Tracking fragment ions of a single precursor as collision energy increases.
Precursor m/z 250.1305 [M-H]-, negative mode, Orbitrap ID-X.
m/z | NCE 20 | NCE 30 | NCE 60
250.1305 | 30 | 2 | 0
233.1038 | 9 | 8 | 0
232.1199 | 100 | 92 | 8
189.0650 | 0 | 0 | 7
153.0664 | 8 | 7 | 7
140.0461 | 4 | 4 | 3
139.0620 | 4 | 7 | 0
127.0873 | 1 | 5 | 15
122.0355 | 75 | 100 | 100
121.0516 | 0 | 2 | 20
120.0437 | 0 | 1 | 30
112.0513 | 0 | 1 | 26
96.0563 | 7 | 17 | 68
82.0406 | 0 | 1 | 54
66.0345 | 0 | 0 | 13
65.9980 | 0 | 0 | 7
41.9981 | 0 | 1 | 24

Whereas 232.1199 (C11H14N5O-) is the most intense fragment under gentle conditions, 122.0355 (C5H4N3O-) prevails under harsh ones.
Which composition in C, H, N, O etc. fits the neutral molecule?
C11H17N5O2
Suggested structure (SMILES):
Cc1nc(CC(=O)N2CCCCC2C(N)=O)n[nH]1
